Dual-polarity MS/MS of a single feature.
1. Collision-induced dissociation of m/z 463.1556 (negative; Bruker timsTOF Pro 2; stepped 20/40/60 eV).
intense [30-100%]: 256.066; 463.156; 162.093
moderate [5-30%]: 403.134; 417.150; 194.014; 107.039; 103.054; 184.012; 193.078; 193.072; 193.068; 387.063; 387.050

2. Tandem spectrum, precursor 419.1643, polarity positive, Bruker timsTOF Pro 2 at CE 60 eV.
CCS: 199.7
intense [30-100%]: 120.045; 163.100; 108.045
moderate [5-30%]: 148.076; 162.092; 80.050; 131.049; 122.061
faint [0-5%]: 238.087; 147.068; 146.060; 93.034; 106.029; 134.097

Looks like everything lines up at 418.1574 from 463.1556 as [M+HCOO]-, 418.1570 from 419.1643 as [M+H]+ neutral.
Which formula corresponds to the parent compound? C21H26N2O5S
Top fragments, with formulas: from the [M+HCOO]- precursor, 417.150 C21H25N2O5S-; 403.134 C20H23N2O5S-; 256.066 C11H14NO4S-; 162.093 C10H12NO-; 107.039 C6H5NO-
What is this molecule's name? N-(2-{3-[(2,2-dimethyl-3,4-dihydro-2H-1,4-benzoxazin-4-yl)sulfonyl]-4-methoxyphenyl}ethyl)acetamide
Which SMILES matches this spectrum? O=C(C)NCCc1ccc(OC)c(S(=O)(=O)N2CC(C)(C)Oc3ccccc32)c1
